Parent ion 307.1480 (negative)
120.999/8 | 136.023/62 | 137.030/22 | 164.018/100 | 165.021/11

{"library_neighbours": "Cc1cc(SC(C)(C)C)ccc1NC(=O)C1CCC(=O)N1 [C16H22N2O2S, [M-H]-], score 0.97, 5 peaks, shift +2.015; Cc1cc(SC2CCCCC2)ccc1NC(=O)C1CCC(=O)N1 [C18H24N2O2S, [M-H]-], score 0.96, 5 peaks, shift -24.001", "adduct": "[M-H]-", "formula": "C16H24N2O2S", "precursor_ion": "C16H23N2O2S-", "fragments": "164.018 C8H6NOS-; 136.023 C7H6NS-", "smiles": "CCC(=O)NCC(=O)Nc1ccc(SC(C)CC)cc1C", "instrument": "Bruker timsTOF Pro 2", "collision_energy": "60 eV", "ccs": "185.0"}
